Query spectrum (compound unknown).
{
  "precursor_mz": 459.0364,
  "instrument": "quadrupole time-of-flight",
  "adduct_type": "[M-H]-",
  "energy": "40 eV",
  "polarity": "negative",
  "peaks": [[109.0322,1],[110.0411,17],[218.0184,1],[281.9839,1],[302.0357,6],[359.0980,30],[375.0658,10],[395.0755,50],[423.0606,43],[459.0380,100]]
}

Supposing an [M-H]- ion, M works out to 459.0364 + 1.0073 = 460.0437 Da.
Of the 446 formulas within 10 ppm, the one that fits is C19H19Cl2FN2O4S (+2.2 ppm, RDBE 10).
Peak-by-peak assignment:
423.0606 C19H17ClFN2O4S-, loss of hydrogen chloride (ClH)
110.0411 C6H5FN-, loss of C13H13Cl2NO4S
Structural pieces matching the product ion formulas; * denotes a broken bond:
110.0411 *Nc1ccccc1F
Our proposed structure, CC1CN(C(=O)c2cc(S(=O)(=O)Nc3ccccc3F)c(Cl)cc2Cl)CC(C)O1, matches the formula C19H19Cl2FN2O4S.
